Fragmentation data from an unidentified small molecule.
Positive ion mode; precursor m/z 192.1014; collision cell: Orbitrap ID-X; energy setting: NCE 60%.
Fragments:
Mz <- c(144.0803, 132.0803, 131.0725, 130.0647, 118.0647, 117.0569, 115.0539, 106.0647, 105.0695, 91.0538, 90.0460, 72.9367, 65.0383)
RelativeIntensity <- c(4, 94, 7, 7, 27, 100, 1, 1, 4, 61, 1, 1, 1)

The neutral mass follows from [M+H]+ as 192.1014 - 1.0073 = 191.0941 Da.
Candidates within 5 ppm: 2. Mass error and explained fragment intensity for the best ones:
C6H14ClN5 +1.8 ppm, 0%
C11H13NO2 -2.6 ppm, 100%
Note: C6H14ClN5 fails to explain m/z 117.0569, but C11H13NO2 accounts for it as C8H7N+.
Top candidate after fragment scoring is C11H13NO2 at -2.6 ppm with RDBE 6.
Candidate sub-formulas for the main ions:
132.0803 C9H10N+, loss of acetic acid (C2H4O2)
130.0647 C9H8N+, loss of C2H6O2
118.0647 C8H8N+, loss of C3H6O2
117.0569 C8H7N+, loss of C3H7O2
91.0538 C7H7+, loss of C4H7NO2; benzyl/tropylium
Answer: C11H13NO2, CN1CC(CC(=O)O)c2ccccc21
